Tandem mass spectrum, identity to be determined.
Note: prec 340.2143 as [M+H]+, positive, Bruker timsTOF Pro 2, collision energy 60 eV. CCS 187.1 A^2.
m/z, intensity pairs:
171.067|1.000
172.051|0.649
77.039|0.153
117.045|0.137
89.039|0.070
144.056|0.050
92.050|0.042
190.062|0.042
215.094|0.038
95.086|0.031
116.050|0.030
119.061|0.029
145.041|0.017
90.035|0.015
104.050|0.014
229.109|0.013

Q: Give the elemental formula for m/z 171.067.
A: C9H7N4+
Q: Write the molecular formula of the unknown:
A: C19H25N5O
Q: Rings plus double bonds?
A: 10
Q: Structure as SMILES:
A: CN1CCN(C(=O)c2ncn(-c3ccccc3)n2)C2(CCCCC2)C1
